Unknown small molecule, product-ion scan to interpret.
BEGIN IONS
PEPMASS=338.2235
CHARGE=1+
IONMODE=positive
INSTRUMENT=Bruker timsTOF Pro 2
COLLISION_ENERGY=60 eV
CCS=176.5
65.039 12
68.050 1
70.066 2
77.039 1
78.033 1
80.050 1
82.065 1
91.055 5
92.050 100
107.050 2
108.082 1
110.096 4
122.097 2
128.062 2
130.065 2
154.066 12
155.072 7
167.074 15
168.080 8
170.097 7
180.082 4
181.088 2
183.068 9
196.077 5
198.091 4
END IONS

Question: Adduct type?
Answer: [M+H]+
Question: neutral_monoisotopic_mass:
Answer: 337.2154
Question: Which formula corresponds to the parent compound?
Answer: C21H27N3O
Question: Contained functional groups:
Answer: secondary amine; tertiary amine; benzene ring; pyridine; pyrrolidine
Question: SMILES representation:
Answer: c1cncc(COc2ccccc2CNCC2CCN(C3CC3)C2)c1
